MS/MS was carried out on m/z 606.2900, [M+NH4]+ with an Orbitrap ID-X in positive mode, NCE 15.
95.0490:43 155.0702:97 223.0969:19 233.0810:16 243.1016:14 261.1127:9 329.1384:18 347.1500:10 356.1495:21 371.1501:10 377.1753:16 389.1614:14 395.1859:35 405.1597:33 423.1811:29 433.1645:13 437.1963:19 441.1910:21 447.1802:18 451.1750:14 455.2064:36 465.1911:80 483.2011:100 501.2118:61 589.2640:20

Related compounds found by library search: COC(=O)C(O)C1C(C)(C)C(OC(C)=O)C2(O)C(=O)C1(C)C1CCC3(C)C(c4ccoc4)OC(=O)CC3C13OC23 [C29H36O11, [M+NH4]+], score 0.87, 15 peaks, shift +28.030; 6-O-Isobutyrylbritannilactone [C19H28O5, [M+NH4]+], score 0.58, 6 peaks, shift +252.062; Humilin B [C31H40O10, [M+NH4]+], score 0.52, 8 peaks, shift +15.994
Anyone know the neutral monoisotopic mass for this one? 588.2571
Formula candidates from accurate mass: C31H40O11 (-1.5 ppm), C20H41F4N4O9P (+2.5 ppm), C41H33FN2O (-2.6 ppm), C16H42ClFN10O8S (-3.2 ppm), C22H43Cl2FN8O3S (+3.7 ppm); 269 CHNOPSFCl formulas within 5 ppm
What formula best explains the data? C31H40O11
What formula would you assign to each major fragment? 483.2011 C27H31O8+, 465.1911 C27H29O7+, 155.0702 C8H11O3+
Superclass/class: Prenol lipids / Triterpenoids
From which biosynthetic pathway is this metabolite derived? Terpenoids / Triterpenoids
Connectivity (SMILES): COC(=O)C(O)C1C(C)(C)C(OC(=O)C(C)C)C2(O)C(=O)C1(C)C1CCC3(C)C(c4ccoc4)OC(=O)CC3C13OC23
From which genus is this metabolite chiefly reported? Swietenia
